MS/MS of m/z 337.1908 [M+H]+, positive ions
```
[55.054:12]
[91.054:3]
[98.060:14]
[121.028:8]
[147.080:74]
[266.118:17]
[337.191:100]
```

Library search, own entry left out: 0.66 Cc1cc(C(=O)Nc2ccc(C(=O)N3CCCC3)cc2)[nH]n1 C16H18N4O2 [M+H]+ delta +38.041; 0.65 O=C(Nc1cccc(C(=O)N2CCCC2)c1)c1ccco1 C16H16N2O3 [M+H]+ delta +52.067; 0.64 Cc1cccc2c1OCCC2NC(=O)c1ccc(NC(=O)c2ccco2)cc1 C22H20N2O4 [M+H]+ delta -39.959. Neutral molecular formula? C21H24N2O2. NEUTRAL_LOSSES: C4H9N (pyrrolidine) to 266.118. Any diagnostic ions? 91.054 = benzyl/tropylium. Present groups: amide; benzene ring; pyrrolidine. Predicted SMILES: CC(C)c1ccc(C(=O)Nc2ccc(C(=O)N3CCCC3)cc2)cc1. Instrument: Orbitrap ID-X. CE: stepped or merged NCE 20/45/60.
